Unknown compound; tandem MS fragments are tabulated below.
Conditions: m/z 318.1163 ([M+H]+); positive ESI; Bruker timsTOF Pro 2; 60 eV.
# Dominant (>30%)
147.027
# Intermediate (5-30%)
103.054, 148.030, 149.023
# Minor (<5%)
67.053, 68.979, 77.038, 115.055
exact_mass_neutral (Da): 317.1086. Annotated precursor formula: C17H20NO3S+. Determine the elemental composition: C17H19NO3S. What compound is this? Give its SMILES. CN(Cc1csc2ccccc12)C(=O)C1CCC(C(=O)O)C1.
